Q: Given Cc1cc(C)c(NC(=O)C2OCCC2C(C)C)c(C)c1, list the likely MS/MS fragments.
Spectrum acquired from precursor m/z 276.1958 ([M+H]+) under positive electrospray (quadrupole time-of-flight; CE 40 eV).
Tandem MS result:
LESS ABUNDANT (5-30%): 91.0551 [C7H7+], 93.0707 [C7H9+], 121.0892 [C8H11N+], 131.0736 [C9H9N+], 136.1129 [C9H14N+], 146.0970 [C10H12N+], 162.0928 [C10H12NO+] | ABUNDANT (30-100%): 83.0866 [C6H11+], 95.0866 [C7H11+], 113.0970 [C7H13O+], 119.0863 [C9H11+], 134.0973 [C9H12N+]
